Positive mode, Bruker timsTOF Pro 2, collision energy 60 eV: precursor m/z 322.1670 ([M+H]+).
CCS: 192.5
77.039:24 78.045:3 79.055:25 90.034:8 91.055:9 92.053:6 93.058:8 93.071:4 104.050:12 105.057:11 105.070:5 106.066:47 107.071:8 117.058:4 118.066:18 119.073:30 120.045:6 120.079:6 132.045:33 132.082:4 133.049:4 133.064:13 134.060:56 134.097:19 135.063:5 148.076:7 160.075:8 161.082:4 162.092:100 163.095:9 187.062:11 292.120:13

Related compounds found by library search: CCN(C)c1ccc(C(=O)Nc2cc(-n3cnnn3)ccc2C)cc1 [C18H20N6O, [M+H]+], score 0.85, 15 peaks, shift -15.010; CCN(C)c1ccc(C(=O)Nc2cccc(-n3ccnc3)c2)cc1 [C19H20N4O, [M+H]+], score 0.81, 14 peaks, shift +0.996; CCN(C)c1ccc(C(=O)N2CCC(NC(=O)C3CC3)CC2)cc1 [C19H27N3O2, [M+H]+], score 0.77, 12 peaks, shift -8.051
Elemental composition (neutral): C18H19N5O
What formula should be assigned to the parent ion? C18H20N5O+
Formula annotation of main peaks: 162.092 C10H12NO+, 134.060 C8H8NO+, 132.045 C8H6NO+, 119.073 C8H9N+, 106.066 C7H8N+
Diagnostic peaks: 77.039 = phenyl
Exam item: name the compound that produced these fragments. 4-[ethyl(methyl)amino]-N-[3-(4H-1,2,4-triazol-4-yl)phenyl]benzamide
Proposed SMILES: CCN(C)c1ccc(C(=O)Nc2cccc(-n3cnnc3)c2)cc1
